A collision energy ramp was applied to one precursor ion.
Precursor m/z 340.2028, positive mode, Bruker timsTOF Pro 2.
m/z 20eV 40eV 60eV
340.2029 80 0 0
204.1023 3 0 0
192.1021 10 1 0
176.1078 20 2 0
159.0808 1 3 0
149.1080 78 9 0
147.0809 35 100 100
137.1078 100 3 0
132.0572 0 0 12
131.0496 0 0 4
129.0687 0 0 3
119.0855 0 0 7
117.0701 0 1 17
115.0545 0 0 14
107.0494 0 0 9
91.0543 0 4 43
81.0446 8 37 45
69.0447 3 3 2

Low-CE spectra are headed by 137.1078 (C8H13N2+); high-CE spectra are headed by 147.0809 (C10H11O+).
{"adduct": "[M+H]+", "fragments": "192.1021 C11H14NO2+, 176.1078 C11H14NO+, 149.1080 C9H13N2+, 147.0809 C10H11O+, 137.1078 C8H13N2+, 132.0572 C7H6N3+, 117.0701 C9H9+, 115.0545 C9H7+", "formula": "C20H25N3O2", "name": "N-{[1-(cyclobutylmethyl)-1H-pyrazol-4-yl]methyl}-7-methoxy-2,3-dihydro-1H-indene-1-carboxamide", "smiles": "COc1cccc2c1C(C(=O)NCc1cnn(CC3CCC3)c1)CC2"}
